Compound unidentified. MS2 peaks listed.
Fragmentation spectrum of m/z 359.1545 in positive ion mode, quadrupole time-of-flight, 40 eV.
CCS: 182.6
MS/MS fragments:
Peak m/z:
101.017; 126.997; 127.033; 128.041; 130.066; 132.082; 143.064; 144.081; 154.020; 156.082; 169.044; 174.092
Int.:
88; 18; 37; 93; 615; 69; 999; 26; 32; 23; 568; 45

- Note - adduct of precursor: [M+H]+
- Calc. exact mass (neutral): 358.1463
- PRECURSOR_FORMULA: C18H23N4O2S+
- Which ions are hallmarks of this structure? 130.066 = indolylmethyl (quinolinium)
- Deduce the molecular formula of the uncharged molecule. C18H22N4O2S
- Translate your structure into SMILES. CC(C)c1cnc(NC(=O)NC(CO)Cc2c[nH]c3ccccc23)s1
